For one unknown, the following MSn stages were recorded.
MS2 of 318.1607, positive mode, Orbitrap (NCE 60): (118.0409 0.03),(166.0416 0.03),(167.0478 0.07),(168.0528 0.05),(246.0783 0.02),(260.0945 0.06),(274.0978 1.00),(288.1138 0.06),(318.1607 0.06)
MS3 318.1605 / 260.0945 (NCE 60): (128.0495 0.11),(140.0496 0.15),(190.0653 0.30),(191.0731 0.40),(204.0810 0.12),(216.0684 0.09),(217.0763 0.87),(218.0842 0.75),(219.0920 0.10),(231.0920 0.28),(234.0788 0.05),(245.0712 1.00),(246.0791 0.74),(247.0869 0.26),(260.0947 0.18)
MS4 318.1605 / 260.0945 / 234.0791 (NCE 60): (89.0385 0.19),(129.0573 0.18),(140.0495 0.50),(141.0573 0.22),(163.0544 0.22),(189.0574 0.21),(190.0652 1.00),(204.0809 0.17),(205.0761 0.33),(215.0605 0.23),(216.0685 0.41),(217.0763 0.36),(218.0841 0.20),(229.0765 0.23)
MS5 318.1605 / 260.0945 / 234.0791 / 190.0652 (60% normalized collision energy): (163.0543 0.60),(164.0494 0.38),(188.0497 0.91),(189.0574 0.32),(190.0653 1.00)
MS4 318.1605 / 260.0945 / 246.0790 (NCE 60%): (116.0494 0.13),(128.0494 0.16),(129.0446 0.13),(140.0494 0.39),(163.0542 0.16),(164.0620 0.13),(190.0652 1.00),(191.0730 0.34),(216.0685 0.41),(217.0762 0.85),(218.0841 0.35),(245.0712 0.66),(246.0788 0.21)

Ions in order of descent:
C20H20N3O+, minus C3H8N gives C17H12N2O+, minus C2H2 gives C15H10N2O+, minus CH2NO gives C14H8N+
C20H20N3O+, minus C3H8N gives C17H12N2O+, minus CH2 gives C16H10N2O+
1. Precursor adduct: [M]+
2. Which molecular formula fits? C20H20N3O+
3. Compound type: Benzoxazines / Phenoxazines
4. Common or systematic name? nile blue(1+)
5. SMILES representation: c1cc(=[N+](CC)CC)cc2oc3cc(N)c4ccccc4c3nc1-2
